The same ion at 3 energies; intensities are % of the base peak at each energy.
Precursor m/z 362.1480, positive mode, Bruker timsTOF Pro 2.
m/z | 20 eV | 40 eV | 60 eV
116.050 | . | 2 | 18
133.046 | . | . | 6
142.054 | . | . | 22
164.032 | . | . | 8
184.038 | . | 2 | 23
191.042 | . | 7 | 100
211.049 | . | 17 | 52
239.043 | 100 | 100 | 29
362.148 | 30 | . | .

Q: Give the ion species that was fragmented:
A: [M+H-H2O]+
Q: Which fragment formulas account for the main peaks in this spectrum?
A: 239.043 C11H6F3N2O+, 211.049 C10H6F3N2+
Q: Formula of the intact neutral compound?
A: C19H20F3N3O2
Q: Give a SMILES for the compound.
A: O=C(c1ccc(-n2ccc(C(F)(F)F)n2)cc1)N1CCCC(O)(C2CC2)C1
